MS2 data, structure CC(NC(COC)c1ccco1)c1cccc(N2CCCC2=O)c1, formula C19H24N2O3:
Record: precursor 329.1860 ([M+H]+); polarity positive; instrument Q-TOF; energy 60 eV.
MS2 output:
188.1072 55 C12H14NO+
170.0967 77 C12H12N+
145.0882 26 C10H11N+
144.0810 44 C10H10N+
132.0810 100 C9H10N+
130.0655 45 C9H8N+
120.0811 43 C8H10N+
118.0651 33 C8H8N+
117.0580 28 C8H7N+
105.0703 18 C8H9+
103.0545 23 C8H7+
97.0652 19 C6H9O+
95.0496 43 C6H7O+
82.0418 18 C5H6O+
79.0547 16 C6H7+
77.0391 27 C6H5+
